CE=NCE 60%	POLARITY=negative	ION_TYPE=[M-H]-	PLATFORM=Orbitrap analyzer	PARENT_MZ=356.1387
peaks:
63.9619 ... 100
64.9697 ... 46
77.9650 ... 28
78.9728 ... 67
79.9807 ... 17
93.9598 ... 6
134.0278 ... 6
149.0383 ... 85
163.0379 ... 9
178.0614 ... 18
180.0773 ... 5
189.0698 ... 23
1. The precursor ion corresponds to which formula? C14H22N5O4S-
2. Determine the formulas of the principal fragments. 149.0383 C4H9N2O2S-; 78.9728 HNO2S-; 77.9650 NO2S-; 64.9697 HO2S-; 63.9619 O2S-
3. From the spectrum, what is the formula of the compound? C14H23N5O4S
4. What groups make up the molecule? sulfonamide, pyrrolidine, pyrimidine
5. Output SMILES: Cn1c(N2CCC(NS(=O)(=O)N3CCCC3)C2)cc(=O)n(C)c1=O
